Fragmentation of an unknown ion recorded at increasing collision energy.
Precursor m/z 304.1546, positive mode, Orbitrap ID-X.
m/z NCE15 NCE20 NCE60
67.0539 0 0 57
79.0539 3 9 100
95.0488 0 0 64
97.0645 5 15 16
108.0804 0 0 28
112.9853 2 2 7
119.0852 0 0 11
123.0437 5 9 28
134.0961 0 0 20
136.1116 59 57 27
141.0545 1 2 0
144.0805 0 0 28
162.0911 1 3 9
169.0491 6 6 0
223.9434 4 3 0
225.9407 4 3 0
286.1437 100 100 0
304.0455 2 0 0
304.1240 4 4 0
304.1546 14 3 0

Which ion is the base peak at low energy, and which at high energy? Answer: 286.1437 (C17H20NO3+) and 79.0539 (C6H7+), respectively.
Q: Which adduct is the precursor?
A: [M+H]+
Q: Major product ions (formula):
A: 286.1437 C17H20NO3+, 144.0805 C10H10N+, 136.1116 C9H14N+, 134.0961 C9H12N+, 123.0437 C7H7O2+, 119.0852 C9H11+, 108.0804 C7H10N+, 97.0645 C6H9O+
Q: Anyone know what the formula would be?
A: C17H21NO4
Q: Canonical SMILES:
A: CCc1cccc(C)c1NC(=O)C1C2CCC(O2)C1C(=O)O
